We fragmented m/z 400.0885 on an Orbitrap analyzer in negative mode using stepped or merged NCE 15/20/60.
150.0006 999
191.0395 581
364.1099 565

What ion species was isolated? [M+Cl]-. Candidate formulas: C18H21FNO4P (-0.3 ppm), C20H19N3O2S (-1.9 ppm), C12H21ClFN7OS (-2.7 ppm), C12H27Cl2FN3O2P (-3.0 ppm), C13H24N3O5PS (+4.6 ppm); 50 CHNOPSFCl formulas within 5 ppm. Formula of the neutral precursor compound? C20H19N3O2S. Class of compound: Benzene and substituted derivatives / Anilides. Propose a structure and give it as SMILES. c1(-c2nnc(CSc3ccc(NC(=O)C4CC4)cc3)o2)ccccc1C. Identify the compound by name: N-[4-({[5-(2-METHYLPHENYL)-1,3,4-OXADIAZOL-2-YL]METHYL}SULFANYL)PHENYL]CYCLOPROPANECARBOXAMIDE.
